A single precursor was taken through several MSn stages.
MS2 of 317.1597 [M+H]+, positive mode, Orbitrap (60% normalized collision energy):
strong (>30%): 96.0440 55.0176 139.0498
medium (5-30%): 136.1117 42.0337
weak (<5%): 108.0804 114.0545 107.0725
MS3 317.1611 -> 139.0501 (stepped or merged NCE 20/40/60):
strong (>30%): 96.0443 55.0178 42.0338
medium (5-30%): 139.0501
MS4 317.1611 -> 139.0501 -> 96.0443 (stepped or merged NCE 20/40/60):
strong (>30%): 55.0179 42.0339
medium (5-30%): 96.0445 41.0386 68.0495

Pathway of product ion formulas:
C16H21N4O3+ -(C10H14N2O)-> C6H7N2O2+ -(CHNO)-> C5H6NO+
FORMULA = C16H20N4O3
SMILES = CCc1ccc(NC(=O)NCc2cn(C)c(=O)[nH]c2=O)cc1C
